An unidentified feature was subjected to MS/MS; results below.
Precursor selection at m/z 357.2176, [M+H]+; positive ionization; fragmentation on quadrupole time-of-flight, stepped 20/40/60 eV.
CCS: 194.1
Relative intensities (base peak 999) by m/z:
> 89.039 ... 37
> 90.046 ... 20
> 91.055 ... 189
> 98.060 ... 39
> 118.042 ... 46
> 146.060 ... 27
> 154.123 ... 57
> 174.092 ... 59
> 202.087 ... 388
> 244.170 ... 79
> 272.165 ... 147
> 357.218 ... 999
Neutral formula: C21H28N2O3. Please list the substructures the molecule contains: amide; lactam; benzene ring; pyrrolidine. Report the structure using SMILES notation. CC1N(C(=O)c2ccc(CN3CCCC3=O)cc2)CCC12CCOCC2.
